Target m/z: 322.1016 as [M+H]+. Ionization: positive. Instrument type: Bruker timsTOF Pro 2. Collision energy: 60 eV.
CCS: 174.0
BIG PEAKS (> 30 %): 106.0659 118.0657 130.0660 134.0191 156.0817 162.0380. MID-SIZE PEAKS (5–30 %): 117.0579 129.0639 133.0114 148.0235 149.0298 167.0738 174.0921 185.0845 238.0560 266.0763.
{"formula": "C18H15N3OS", "smiles": "O=C1CCCN1c1cccc(-c2csc(-c3cccnc3)n2)c1"}
